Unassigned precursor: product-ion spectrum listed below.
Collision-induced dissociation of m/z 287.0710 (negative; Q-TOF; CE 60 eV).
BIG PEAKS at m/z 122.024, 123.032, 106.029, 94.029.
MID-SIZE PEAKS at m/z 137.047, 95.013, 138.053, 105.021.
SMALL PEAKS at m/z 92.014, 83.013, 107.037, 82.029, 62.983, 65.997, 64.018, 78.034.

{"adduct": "[M-H]-", "formula": "C11H16N2O5S", "smiles": "COc1cc(O)cc(NS(=O)(=O)N2CCOCC2)c1"}
